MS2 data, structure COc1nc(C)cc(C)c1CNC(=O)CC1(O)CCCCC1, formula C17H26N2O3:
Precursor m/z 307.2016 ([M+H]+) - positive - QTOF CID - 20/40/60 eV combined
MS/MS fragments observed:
ABUNDANT [above 30% of base peak]	307.202 / 150.092 / 138.092
LESS ABUNDANT [5-30%]	289.192 / 177.103 / 135.068 / 134.097 / 122.097 / 120.081 / 107.073 / 106.066
LOW ABUNDANCE [below 5%]	132.081 / 118.066 / 116.050 / 93.070 / 91.055 / 77.039
